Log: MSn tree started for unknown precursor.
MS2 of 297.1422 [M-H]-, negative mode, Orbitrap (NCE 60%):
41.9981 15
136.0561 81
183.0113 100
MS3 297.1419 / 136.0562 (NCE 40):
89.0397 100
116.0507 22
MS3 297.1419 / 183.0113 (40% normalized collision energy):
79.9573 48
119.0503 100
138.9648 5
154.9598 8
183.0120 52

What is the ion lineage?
C15H19F2N2O2-, minus C7H12FNO2 gives C8H7FN-
formula	C15H20F2N2O2
smiles	CC1(C)OCCC1NC(=O)NCc1ccc(C(F)F)cc1
